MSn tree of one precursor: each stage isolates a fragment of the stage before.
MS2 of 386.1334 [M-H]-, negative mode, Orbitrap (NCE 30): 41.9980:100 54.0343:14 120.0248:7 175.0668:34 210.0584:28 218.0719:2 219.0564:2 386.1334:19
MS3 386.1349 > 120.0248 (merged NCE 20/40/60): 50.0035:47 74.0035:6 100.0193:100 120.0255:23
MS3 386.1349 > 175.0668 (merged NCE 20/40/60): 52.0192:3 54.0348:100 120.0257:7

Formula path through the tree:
C20H21FN3O2S- -(C10H13NO2S)-> C10H8FN2-
{"formula": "C20H22FN3O2S", "smiles": "Cn1nc(-c2ccc(F)cc2)cc1C(=O)NCCC(CCO)c1cccs1"}
